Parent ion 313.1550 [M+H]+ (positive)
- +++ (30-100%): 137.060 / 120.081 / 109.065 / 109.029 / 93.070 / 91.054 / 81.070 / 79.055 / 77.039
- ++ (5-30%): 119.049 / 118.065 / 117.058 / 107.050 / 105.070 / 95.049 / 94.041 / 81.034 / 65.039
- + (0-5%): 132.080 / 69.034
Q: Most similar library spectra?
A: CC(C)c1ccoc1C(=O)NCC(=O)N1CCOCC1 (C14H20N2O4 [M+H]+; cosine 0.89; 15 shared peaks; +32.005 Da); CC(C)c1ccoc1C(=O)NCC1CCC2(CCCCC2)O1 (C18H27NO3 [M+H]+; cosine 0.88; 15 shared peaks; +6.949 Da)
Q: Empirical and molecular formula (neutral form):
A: C18H20N2O3
Q: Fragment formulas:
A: 137.060 C8H9O2+, 120.081 C8H10N+, 109.029 C6H5O2+, 93.070 C7H9+, 91.054 C7H7+
Q: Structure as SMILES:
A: CC(C)c1ccoc1C(=O)NCC(=O)N1Cc2ccccc2C1
Q: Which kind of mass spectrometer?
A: Bruker timsTOF Pro 2
Q: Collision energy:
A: 60 eV
Q: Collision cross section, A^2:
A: 179.2
